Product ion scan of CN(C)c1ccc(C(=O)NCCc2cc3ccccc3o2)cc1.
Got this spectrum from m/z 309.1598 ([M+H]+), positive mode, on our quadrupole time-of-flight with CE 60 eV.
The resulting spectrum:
mz=148.077 | ab=796 | ion=C9H10NO+; mz=127.055 | ab=140 | ion=C10H7+; mz=120.082 | ab=342 | ion=C8H10N+; mz=117.071 | ab=702 | ion=C9H9+; mz=115.055 | ab=999 | ion=C9H7+; mz=105.058 | ab=265 | ion=C7H7N+; mz=91.055 | ab=613 | ion=C7H7+; mz=77.040 | ab=193 | ion=C6H5+
CCS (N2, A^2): 177.1
